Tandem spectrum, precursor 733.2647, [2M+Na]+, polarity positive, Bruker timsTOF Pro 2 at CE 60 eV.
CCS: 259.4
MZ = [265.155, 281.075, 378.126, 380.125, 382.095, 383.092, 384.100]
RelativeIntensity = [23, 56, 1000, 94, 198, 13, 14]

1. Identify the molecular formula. C16H22FN3O3S
2. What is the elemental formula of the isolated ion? C32H44F2N6NaO6S2+
